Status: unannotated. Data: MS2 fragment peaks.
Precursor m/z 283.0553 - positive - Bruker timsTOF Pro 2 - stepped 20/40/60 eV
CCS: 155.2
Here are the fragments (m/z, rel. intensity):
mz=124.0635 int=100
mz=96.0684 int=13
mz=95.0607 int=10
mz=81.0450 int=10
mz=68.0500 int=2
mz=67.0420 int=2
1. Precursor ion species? [M+H]+
2. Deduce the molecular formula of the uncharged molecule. C12H11FN2O3S
3. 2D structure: Cn1cccc(NS(=O)(=O)c2ccc(F)cc2)c1=O
4. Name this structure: 4-fluoro-N-(1-methyl-2-oxo-1,2-dihydropyridin-3-yl)benzene-1-sulfonamide
